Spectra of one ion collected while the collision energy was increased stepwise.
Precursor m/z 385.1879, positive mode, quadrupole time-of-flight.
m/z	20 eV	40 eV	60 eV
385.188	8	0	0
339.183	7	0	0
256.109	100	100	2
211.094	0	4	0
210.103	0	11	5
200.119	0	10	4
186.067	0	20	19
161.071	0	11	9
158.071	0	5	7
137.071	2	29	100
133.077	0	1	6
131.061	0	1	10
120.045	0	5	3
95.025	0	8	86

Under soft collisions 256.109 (C14H14N3O2+) leads; under hard collisions 137.071 (C7H9N2O+) leads.
- What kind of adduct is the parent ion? [M+H]+
- Candidate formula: C20H24N4O4
- Proposed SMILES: n1(C(C)C)ccc(C(=O)Nc2cccc(C(=O)N3CCCCC3C(=O)O)c2)n1
